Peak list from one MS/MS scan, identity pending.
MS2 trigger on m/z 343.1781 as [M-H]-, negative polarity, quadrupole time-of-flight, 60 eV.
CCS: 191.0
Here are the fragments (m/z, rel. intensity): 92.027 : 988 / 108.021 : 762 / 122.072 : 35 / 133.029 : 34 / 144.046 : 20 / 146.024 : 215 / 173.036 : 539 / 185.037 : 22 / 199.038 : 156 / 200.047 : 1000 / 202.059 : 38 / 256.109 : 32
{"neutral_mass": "344.1848", "formula": "C18H24N4O3", "rdbe": "9", "smiles": "CN(C)C(=O)COc1cccc(C(=O)Nc2ccn(C(C)(C)C)n2)c1"}
